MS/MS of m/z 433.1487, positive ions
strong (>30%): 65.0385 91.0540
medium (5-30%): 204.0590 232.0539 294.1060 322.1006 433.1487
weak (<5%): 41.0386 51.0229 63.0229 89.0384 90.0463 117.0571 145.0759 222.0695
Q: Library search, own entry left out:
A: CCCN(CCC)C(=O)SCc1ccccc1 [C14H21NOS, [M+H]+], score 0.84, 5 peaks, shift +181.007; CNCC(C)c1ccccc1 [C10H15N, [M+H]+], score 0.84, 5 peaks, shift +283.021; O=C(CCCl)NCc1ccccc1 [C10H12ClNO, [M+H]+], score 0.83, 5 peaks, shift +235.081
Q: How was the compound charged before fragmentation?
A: [M+H]+
Q: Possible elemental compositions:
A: C17H31Cl2FN2O3S (-0.5 ppm), C16H17FN10O4 (-0.9 ppm), C24H21FN4OS (-1.4 ppm), C13H24ClF3N8OS (-4.7 ppm); 116 CHNOPSFCl formulas within 5 ppm
Q: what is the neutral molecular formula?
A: C24H21FN4OS
Q: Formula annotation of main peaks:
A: 322.1006 C18H16N3OS+; 294.1060 C17H16N3S+; 232.0539 C11H10N3OS+; 204.0590 C10H10N3S+; 91.0540 C7H7+
Q: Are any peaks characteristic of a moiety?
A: 91.0540 = benzyl/tropylium
Q: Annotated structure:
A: O=C(CSc1nnc(Cc2ccccc2)n1Cc1ccccc1)Nc1ccc(F)cc1
Q: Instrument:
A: Orbitrap ID-X, MSn scans merged into one pseudo-MS2
Q: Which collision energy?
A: merged NCE 20/30/40/60
